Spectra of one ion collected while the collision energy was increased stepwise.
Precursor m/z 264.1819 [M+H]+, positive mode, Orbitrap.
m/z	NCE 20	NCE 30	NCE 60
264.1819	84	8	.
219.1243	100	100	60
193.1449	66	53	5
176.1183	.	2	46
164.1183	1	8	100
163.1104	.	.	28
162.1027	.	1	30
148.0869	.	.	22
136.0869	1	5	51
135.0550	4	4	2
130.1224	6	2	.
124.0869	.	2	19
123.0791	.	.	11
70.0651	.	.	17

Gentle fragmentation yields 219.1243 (C11H15N4O+) as the main ion, while stronger fragmentation makes 164.1183 (C9H14N3+) the main ion.
1. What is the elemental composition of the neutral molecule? C13H21N5O
2. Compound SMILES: CCNC(=O)N1CCCC(c2nnc3n2CCC3)C1
